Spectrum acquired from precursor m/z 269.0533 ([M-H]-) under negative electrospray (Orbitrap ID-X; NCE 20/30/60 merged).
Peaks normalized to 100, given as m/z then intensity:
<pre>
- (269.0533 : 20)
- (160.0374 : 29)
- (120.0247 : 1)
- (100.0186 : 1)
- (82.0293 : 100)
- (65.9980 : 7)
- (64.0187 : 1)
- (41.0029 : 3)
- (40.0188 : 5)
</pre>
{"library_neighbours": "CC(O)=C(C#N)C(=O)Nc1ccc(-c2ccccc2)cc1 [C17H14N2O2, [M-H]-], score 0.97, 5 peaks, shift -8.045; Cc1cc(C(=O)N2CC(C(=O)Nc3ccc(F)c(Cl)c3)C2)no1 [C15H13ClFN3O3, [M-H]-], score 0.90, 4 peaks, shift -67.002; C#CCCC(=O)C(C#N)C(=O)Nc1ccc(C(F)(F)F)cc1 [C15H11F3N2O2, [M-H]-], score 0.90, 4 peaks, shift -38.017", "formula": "C12H9F3N2O2", "class": "Anilides", "smiles": "Cc1oncc1C(=O)Nc1ccc(C(F)(F)F)cc1", "name": "leflunomide"}
